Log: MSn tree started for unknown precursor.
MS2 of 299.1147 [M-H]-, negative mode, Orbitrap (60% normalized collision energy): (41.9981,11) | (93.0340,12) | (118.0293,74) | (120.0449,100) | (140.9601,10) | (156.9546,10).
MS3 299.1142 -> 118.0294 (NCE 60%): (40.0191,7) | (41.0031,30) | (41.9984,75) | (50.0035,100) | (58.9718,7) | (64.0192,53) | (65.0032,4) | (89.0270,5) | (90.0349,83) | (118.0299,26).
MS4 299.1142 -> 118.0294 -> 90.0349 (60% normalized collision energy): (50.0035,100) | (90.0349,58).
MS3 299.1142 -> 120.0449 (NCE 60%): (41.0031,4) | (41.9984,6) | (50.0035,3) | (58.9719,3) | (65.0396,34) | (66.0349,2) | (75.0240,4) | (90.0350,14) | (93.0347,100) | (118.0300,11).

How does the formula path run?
C15H15N4O3- -(C8H11N3O2)-> C7H4NO- -(CO)-> C6H4N-
C15H15N4O3- -(C8H9N3O2)-> C7H6NO-
Formula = C15H16N4O3
Smiles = CC(C)n1cc(NC(=O)c2ccc3c(c2)NC(=O)CO3)cn1
